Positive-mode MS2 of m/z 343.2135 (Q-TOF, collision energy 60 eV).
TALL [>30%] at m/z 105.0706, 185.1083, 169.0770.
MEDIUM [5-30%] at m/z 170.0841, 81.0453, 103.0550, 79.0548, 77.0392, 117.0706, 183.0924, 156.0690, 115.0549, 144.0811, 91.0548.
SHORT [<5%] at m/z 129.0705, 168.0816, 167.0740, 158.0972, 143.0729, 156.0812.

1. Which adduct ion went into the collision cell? [M+H]+
2. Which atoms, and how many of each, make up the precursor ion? C19H27N4O2+
3. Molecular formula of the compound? C19H26N4O2
4. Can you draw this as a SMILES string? O=C(NCc1nccn1CCc1ccccc1)NC1CCCCC1O
